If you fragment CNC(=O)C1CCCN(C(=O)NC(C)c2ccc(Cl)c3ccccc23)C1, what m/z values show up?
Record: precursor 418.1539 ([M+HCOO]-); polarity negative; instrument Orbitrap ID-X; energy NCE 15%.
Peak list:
pk 44.9977 58, pk 141.1028 42, pk 230.0374 2, pk 372.1484 100, pk 418.1546 4
